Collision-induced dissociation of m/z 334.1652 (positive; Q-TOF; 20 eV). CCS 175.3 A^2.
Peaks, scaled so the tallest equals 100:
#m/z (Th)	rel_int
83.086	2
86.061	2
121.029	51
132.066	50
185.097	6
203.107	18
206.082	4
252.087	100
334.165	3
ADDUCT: [M+H]+
FORMULA: C18H23NO5
PRECURSOR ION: C18H24NO5+
SMILES: O=C(O)C1CN(C(=O)c2ccccc2OC2CCCCC2)CCO1
NAME: 4-[2-(cyclohexyloxy)benzoyl]morpholine-2-carboxylic acid
